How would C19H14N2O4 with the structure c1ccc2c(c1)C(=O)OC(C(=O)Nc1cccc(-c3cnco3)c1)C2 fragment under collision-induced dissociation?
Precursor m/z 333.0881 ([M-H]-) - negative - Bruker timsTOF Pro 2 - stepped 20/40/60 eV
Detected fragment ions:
strong (>30%): 289.100
medium (5-30%): 333.088 159.057 158.049
weak (<5%): 211.052 185.036 130.054
CCS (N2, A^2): 179.6
